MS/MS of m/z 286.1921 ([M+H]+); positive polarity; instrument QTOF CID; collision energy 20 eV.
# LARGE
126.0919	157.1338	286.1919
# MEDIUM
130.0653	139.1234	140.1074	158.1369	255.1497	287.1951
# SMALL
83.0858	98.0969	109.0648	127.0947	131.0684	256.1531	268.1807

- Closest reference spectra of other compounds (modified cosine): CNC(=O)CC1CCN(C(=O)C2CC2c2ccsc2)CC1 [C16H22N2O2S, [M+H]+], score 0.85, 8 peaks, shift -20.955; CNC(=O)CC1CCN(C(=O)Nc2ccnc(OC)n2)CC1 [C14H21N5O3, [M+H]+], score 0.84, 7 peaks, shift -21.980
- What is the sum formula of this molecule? C17H23N3O
- Formula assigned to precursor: C17H24N3O+
- Annotate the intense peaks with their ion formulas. 255.1497 C16H19N2O+, 157.1338 C8H17N2O+, 140.1074 C8H14NO+, 139.1234 C8H15N2+, 130.0653 C9H8N+, 126.0919 C7H12NO+, 98.0969 C6H12N+, 83.0858 C6H11+
- Losses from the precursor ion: CH5N (methylamine) to 255.1497
- Candidate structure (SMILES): c1ccc(C(C)NC2CCCCC2C(=O)NC)cc1C#N
